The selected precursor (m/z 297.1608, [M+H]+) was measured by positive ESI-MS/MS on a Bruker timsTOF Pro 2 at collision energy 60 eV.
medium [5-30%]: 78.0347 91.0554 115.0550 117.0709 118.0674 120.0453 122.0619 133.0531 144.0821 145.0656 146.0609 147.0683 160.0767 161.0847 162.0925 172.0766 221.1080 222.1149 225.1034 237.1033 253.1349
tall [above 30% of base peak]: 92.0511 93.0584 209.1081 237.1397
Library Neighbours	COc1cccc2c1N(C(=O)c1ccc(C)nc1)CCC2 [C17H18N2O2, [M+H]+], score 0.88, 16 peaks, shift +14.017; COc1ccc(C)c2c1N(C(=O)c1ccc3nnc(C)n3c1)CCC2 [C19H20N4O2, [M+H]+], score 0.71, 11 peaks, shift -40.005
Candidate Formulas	C16H25O3P (-2.1 ppm), C18H20N2O2 (+3.5 ppm), C14H26ClFO3 (-6.5 ppm), C15H21F5 (-9.5 ppm); 23 CHNOPSFCl formulas within 10 ppm
Formula	C18H20N2O2
Fragments	237.1397 C16H17N2+; 93.0584 C6H7N+; 92.0511 C6H6N+
Groups	amide, methoxy, benzene ring, pyridine
Smiles	COc1ccc(C)c2c1N(C(=O)c1ccc(C)nc1)CCC2
